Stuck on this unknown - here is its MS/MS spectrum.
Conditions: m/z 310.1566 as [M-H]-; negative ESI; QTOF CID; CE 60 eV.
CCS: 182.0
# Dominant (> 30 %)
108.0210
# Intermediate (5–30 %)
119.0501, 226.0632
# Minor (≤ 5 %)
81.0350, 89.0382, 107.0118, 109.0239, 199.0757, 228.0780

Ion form [M-H]-; neutral M computed as 310.1566 + 1.0073 = 311.1639.
formula_candidates=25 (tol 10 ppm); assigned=C18H21N3O2; error=+1.6 ppm; rdbe=10
Sub-formulas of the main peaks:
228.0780 C12H10N3O2-, loss of C6H10
226.0632 C12H8N3O2-, loss of C6H12
119.0501 C8H7O-, loss of C10H13N3O
108.0210 C4H2N3O-, loss of C14H18O
Structural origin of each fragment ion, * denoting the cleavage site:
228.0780 *n1nccc1NC(=O)c1ccc2c(c1)COC2
226.0632 *n1nccc1NC(=O)c1ccc2c(c1)COC2
119.0501 *c1ccc2c(c1)COC2
108.0210 *C(=O)Nc1ccnn1*
Pretty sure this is N-(1-cyclohexyl-1H-pyrazol-5-yl)-1,3-dihydro-2-benzofuran-5-carboxamide, C18H21N3O2, SMILES C1CCC(n2nccc2NC(=O)c2ccc3c(c2)COC3)CC1.
